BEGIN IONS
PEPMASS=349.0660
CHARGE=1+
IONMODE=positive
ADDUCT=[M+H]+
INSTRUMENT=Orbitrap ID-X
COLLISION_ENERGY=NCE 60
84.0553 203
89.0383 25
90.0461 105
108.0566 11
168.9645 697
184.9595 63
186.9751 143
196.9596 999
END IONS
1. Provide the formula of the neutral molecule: C15H17BrN4O
2. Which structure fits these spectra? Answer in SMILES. Cc1ccc(Br)cc1C(=O)N1CCCC1c1nncn1C
